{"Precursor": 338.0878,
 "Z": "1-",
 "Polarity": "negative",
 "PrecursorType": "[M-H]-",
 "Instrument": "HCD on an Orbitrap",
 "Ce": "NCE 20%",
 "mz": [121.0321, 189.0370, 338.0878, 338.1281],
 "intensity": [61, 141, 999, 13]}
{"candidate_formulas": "C11H13F4N5O3 (-1.1 ppm), C13H23Cl2N3OS (+3.5 ppm), C16H21NO3S2 (-3.6 ppm), C14H21ClF2NO2P (-4.6 ppm); 36 CHNOPSFCl formulas within 5 ppm", "formula": "C16H21NO3S2", "fragments": "189.0370 C11H9OS-; 121.0321 C4H9O2S-", "groups": "alcohol; sulfonamide; benzene ring; thiophene", "smiles": "CC(C)CS(=O)(=O)NCc1ccc(C(O)c2ccccc2)s1"}
